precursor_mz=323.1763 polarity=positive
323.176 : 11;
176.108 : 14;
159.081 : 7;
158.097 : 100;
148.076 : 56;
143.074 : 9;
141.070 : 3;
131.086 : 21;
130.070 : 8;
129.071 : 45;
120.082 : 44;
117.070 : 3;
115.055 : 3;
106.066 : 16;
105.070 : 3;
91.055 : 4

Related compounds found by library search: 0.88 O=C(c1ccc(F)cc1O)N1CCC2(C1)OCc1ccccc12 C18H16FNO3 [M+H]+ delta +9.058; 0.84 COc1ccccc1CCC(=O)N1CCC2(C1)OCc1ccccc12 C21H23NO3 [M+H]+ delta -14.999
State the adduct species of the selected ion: [M+H]+
Possible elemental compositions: C20H22N2O2 (+2.8 ppm), C19H27ClO2 (-2.9 ppm), C15H28FO4P (-5.9 ppm), C10H26N8S2 (-9.8 ppm); 28 CHNOPSFCl formulas within 10 ppm
Which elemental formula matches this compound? C20H22N2O2
Parent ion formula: C20H23N2O2+
Main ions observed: 158.097 C11H12N+, 148.076 C9H10NO+, 131.086 C10H11+, 129.071 C10H9+, 120.082 C8H10N+
Tentative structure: Cc1cncc(CCC(=O)N2CCC3(C2)OCc2ccccc23)c1
MS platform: Bruker timsTOF Pro 2
Collision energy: 40 eV
Collision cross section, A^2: 186.1
